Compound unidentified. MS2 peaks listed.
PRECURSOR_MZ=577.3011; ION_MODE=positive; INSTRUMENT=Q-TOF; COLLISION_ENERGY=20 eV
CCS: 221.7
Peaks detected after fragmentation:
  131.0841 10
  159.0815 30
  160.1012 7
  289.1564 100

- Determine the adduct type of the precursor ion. [2M+H]+
- Empirical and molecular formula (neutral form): C16H20N2O3
- Report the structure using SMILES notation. Cc1c(C(C)NC(=O)C2CC(O)CN2)oc2ccccc12
